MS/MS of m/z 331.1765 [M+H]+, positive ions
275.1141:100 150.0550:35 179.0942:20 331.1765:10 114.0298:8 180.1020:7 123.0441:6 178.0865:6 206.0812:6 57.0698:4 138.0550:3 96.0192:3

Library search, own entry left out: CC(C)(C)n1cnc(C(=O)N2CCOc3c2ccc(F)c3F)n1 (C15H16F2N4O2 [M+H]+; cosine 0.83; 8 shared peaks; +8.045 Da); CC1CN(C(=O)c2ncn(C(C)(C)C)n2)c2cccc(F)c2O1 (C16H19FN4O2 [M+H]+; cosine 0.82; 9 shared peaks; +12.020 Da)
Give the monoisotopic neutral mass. 330.1692
Predicted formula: C17H22N4O3
Substructure-indicative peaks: 57.0698 = butyl cation
SMILES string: COc1ccc2c(c1)N(C(=O)c1ncn(C(C)(C)C)n1)CC(C)O2
Q: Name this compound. 4-(1-tert-butyl-1H-1,2,4-triazole-3-carbonyl)-6-methoxy-2-methyl-3,4-dihydro-2H-1,4-benzoxazine
Instrument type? Orbitrap ID-X
CE: NCE 15/20/30/60 merged
